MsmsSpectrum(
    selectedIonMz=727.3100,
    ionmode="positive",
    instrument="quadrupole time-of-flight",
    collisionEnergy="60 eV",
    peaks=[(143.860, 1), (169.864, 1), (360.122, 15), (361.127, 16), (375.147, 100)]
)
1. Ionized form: [2M+Na]+
2. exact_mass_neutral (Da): 352.1587
3. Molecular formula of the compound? C21H21FN2O2
4. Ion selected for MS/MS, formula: C42H42F2N4NaO4+
5. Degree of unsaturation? 12
